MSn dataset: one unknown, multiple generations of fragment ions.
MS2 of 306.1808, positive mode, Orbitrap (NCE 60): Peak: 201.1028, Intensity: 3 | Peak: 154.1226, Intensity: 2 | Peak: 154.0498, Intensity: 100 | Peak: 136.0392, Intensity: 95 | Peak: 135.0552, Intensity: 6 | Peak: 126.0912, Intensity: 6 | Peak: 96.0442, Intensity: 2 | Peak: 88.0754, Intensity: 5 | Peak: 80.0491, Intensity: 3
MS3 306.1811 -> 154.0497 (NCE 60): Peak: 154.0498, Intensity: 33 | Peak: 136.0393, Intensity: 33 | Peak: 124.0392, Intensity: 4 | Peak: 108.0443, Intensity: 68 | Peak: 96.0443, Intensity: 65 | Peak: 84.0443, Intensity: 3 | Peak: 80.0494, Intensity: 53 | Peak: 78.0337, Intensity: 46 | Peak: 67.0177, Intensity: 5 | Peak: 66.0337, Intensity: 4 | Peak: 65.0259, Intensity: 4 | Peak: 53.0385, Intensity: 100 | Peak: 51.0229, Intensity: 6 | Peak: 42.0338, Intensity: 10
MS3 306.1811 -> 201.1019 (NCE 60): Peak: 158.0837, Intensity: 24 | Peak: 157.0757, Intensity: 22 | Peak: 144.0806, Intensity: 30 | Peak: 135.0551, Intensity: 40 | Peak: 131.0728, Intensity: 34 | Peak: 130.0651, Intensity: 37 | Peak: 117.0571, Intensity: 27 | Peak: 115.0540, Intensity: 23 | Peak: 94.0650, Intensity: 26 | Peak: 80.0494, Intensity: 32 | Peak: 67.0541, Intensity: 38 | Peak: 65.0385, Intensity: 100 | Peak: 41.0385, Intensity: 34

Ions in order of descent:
C16H24N3O3+ -(C4H11NO2)-> C12H13N2O+
Ionized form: [M+H]+
Give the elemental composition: C16H23N3O3
Give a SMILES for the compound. Cn1cccc(C(=O)NCC2(N3CCOCC3)CCC2)c1=O
